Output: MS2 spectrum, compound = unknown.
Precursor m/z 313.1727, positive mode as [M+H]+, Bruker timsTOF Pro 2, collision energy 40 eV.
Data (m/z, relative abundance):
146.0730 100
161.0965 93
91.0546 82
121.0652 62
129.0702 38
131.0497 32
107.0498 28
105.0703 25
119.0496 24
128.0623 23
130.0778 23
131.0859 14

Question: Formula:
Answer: C16H22F2N2O2
Question: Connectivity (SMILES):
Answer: COc1cccc(C2CC(N(C)CC(=O)NCC(F)F)C2)c1
